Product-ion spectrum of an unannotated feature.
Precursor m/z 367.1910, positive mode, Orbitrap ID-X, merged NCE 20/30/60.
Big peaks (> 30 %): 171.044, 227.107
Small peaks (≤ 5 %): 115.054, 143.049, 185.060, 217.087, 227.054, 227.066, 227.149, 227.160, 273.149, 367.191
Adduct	[M+H]+
Neutral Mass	366.1831
Precursor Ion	C23H27O4+
Formula	C23H26O4
Smiles	c1ccc2c(c1)C(C1C(=O)CC(C)(C)CC1=O)C1=C(CC(C)(C)CC1=O)O2
